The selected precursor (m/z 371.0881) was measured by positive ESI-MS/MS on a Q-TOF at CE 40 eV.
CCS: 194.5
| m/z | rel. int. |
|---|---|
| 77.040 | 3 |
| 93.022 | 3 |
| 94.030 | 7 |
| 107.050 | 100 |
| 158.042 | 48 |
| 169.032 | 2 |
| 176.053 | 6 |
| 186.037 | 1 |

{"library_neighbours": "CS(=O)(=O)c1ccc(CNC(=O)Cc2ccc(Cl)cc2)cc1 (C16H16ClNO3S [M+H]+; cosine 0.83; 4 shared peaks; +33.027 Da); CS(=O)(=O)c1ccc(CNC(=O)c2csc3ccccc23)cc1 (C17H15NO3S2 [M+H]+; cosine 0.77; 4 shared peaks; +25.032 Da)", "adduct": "[M+H]+", "neutral_mass": "370.0799", "formula": "C16H16F2N2O4S", "smiles": "CS(=O)(=O)c1ccc(CNC(=O)c2cccc(OCC(F)F)n2)cc1", "name": "6-(2,2-difluoroethoxy)-N-[(4-methanesulfonylphenyl)methyl]pyridine-2-carboxamide"}
